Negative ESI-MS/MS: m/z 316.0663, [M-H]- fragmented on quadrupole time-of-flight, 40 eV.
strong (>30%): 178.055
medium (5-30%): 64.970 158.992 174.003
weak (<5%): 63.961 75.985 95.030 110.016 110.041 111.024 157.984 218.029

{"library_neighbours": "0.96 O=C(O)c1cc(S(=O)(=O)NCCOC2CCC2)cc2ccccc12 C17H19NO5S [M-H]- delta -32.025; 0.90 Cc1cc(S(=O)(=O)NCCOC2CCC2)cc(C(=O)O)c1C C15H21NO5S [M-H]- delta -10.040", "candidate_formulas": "C13H16FNO5S (+0.8 ppm), C9H15N7O2S2 (+2.2 ppm), C8H19N3O6S2 (+6.5 ppm), C11H16ClN5O2S (+7.1 ppm), C13H11N5O5 (-7.7 ppm); 56 CHNOPSFCl formulas within 10 ppm", "formula": "C13H16FNO5S", "fragments": "218.029 C8H9FNO3S-; 178.055 C6H12NO3S-; 174.003 C6H5FNO2S-; 158.992 C6H4FO2S-; 64.970 HO2S-", "groups": "carboxylic acid, sulfonamide, benzene ring, aryl fluoride", "smiles": "O=C(O)c1cc(F)cc(S(=O)(=O)NCCOC2CCC2)c1"}
